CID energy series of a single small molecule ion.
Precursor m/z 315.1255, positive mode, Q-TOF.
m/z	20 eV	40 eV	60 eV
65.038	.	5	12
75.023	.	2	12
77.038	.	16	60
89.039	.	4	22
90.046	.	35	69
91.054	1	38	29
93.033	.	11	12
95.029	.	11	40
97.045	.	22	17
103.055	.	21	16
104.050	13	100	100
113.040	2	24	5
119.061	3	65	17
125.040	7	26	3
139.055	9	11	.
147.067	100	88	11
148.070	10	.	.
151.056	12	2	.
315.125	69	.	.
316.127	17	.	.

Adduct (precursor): [M+H]+
Neutral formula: C16H15FN4O2
Report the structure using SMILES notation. OC(COc1ccccc1F)Cn1nnc(-c2ccccc2)n1
